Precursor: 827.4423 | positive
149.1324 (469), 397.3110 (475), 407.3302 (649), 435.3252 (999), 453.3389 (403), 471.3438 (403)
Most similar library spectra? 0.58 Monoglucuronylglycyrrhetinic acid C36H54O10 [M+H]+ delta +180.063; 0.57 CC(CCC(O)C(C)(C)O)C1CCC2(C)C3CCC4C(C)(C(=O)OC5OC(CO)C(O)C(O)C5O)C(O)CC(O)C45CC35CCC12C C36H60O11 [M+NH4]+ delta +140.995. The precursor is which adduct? [M+H]+. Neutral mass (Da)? 826.4351. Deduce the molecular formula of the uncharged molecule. C42H66O16. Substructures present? carboxylic acid; ester; alcohol; glycoside. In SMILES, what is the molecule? CC1(C)CCC2(C(=O)OC3OC(CO)C(O)C(O)C3O)CCC3(C)C(=CCC4C5(C)CCC(OC6OC(C(=O)O)C(O)C(O)C6O)C(CO)(CO)C5CCC43C)C2C1. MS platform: Orbitrap ID-X. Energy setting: NCE 20%.
